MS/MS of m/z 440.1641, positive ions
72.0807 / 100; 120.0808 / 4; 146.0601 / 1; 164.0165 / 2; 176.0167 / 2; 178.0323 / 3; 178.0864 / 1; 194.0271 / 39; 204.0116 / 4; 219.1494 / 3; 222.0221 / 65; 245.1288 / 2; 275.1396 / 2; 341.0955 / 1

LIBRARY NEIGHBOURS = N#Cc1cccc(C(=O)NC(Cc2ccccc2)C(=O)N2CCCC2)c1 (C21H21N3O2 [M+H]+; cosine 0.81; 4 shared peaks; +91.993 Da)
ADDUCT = [M+H]+
NEUTRAL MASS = 439.1566
CANDIDATE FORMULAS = C23H25N3O4S (+0.6 ppm), C18H28F3N3O2S2 (-1.5 ppm), C11H25F3N7O6P (+2.8 ppm), C22H28F2NO2PS (+5.0 ppm); 100 CHNOPSFCl formulas within 5 ppm
FORMULA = C23H25N3O4S
SMILES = O=C(NC(Cc1ccccc1)C(=O)N1CCCC1)C(O)C(O)c1nc2ccccc2s1
INSTRUMENT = Orbitrap ID-X
COLLISION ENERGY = NCE 30%
